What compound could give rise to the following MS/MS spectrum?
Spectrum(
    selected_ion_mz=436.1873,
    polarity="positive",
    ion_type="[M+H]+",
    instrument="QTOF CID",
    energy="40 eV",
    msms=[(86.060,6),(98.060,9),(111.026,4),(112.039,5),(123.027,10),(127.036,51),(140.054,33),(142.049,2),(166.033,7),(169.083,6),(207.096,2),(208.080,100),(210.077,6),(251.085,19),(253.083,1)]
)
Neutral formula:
C22H27F2N3O2S
Propose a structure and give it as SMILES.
s1ccc2c1CCN(C(=O)CCCNC(=O)NC(CCC)c1ccc(F)cc1F)C2
